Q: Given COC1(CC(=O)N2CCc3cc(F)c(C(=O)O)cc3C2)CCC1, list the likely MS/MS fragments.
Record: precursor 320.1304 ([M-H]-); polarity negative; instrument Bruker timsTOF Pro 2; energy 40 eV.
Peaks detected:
major (30-100%): 224.109; 256.135. moderate (5-30%): 130.066; 196.077; 228.103; 276.142. minor (0-5%): 101.040; 121.045; 168.082; 181.053.
